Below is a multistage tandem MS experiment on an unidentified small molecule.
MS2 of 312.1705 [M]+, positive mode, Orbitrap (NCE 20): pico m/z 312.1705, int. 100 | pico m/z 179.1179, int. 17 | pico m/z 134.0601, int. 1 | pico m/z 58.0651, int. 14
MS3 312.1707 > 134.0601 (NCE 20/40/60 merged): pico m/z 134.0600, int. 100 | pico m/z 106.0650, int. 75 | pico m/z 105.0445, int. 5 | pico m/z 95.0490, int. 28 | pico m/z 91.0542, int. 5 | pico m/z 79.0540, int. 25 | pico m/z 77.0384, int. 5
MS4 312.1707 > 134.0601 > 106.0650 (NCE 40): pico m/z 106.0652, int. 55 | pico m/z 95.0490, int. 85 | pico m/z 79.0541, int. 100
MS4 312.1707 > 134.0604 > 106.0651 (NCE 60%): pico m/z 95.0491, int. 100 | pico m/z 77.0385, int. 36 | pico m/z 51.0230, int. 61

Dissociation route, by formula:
C18H22N3O2+ -(C10H14N2O)-> C8H8NO+ -(CO)-> C7H8N+
C18H22N3O2+ -(C10H14N2O)-> C8H8NO+ -(CO)-> C7H8N+
So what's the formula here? C18H22N3O2+. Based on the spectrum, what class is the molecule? Carboxylic acids and derivatives / Amino acids, peptides, and analogues. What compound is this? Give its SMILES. C[N+](C)(CC(=O)Nc1ccccc1)CC(=O)Nc1ccccc1. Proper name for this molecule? Carcainium.
